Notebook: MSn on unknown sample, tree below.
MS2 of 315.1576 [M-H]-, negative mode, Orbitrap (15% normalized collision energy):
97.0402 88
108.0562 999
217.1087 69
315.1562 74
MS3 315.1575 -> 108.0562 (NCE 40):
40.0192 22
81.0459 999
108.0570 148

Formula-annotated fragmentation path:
C15H19N6O2- -(C10H13N3O2)-> C5H6N3-
formula	C15H20N6O2
smiles	Cc1ncc(NC(=O)NC2CCCC2Oc2cnn(C)c2)cn1
